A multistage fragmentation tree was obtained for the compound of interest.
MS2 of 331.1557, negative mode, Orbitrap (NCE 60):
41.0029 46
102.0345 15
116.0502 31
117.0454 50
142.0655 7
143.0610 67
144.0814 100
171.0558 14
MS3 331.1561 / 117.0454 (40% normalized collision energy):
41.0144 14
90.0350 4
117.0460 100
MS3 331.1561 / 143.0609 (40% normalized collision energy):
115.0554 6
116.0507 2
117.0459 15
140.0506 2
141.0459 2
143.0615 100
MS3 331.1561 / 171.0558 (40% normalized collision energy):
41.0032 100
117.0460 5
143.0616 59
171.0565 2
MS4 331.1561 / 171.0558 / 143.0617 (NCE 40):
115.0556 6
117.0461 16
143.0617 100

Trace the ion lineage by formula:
C20H19N4O-, minus C13H14N2O gives C7H5N2-
C20H19N4O-, minus C11H12N2O gives C9H7N2-
C20H19N4O-, minus C10H12N2 gives C10H7N2O-, minus CO gives C9H7N2-
- What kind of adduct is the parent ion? [M-H]-
- Anyone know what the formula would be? C20H20N4O
- Propose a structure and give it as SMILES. CC(c1cccc(C#N)c1)N(C)C(=O)CCc1[nH]nc2ccccc12
